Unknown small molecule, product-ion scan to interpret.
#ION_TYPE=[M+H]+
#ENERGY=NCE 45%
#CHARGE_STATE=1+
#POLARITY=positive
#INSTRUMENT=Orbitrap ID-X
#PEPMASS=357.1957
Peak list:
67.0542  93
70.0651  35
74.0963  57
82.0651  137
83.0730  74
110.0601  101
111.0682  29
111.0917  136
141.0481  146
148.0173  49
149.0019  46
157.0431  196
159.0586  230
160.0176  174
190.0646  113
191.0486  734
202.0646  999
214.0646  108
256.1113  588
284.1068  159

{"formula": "C16H28N4O3S", "smiles": "O=S(=O)(c1cn(C(C)C)cn1)N1CCC(C(=O)NC(C)CC)CC1", "name": "N-(BUTAN-2-YL)-1-{[1-(PROPAN-2-YL)-1H-IMIDAZOL-4-YL]SULFONYL}PIPERIDINE-4-CARBOXAMIDE"}
